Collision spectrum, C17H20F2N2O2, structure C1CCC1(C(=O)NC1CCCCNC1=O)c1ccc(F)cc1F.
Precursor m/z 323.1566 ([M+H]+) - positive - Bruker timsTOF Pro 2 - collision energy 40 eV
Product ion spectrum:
(167.0671) 100 "C10H9F2+"
(127.0358) 64 "C7H5F2+"
(139.0356) 32 "C8H5F2+"
(84.0810) 15 "C5H10N+"
(147.0604) 7 "C10H8F+"
(165.0512) 3 "C10H7F2+"
(152.0435) 3 "C9H6F2+"
(129.1024) 3 "C6H13N2O+"
